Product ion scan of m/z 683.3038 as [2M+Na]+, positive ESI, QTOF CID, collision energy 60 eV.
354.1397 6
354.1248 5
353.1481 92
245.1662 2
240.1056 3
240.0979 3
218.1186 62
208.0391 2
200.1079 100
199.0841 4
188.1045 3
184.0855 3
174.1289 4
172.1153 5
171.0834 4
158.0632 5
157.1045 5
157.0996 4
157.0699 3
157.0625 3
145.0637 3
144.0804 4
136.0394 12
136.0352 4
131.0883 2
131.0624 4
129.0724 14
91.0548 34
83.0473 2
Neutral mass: 330.1580
Give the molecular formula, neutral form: C18H22N2O4
Fragment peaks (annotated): 172.1153 C12H14N+, 158.0632 C10H8NO+, 91.0548 C7H7+
Substructure-indicative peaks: 91.0548 = benzyl/tropylium
Best-matching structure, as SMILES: COCc1cc(C(=O)N2CCCC2(CO)Cc2ccccc2)no1
